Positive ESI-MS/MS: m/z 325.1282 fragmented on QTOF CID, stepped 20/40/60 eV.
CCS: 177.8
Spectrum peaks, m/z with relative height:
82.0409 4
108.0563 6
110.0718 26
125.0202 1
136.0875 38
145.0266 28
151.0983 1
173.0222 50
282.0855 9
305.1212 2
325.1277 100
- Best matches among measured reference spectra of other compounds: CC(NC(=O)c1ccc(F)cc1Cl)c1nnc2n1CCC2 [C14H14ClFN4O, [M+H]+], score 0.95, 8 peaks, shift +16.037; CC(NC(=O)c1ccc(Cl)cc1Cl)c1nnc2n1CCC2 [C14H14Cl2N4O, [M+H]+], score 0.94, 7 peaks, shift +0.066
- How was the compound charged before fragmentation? [M+H]+
- Monoisotopic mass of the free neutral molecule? 324.1198
- Formula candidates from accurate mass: C14H20ClF3N2O (-2.2 ppm), C15H15F3N4O (+3.5 ppm), C12H19F3N4OS (-6.9 ppm); 52 CHNOPSFCl formulas within 10 ppm
- Determine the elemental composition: C15H15F3N4O
- Note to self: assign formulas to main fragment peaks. 282.0855 C13H11F3N3O+, 173.0222 C8H4F3O+, 145.0266 C7H4F3+, 110.0718 C5H8N3+
- Proposed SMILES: C1Cc2nnc(C(C)NC(=O)c3ccc(C(F)F)c(F)c3)n2C1
